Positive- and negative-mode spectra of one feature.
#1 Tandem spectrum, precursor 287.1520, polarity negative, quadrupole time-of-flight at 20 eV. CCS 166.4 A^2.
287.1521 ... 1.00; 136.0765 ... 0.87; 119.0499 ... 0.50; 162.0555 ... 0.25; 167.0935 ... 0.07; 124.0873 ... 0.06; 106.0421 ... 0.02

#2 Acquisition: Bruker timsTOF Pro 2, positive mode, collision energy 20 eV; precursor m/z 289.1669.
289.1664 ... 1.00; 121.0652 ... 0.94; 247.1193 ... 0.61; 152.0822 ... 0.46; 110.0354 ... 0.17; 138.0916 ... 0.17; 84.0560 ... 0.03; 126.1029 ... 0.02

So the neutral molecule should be 288.1593 from 287.1520 as [M-H]-, 288.1596 from 289.1669 as [M+H]+.
{"formula": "C15H20N4O2", "fragments": "from the [M+H]+ precursor, 247.1193 C12H15N4O2+; 152.0822 C7H10N3O+; 138.0916 C8H12NO+; 121.0652 C8H9O+; 110.0354 C4H4N3O+", "smiles": "CC(C)n1cc(NC(=O)NCCc2ccc(O)cc2)cn1"}
